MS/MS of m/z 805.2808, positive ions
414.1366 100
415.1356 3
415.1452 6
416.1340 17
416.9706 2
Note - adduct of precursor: [2M+Na]+. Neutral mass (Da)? 391.1474. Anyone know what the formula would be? C17H24ClF2N3O3. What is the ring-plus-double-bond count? 6. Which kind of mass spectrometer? Bruker timsTOF Pro 2. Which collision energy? 20 eV. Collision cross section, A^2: 276.7.
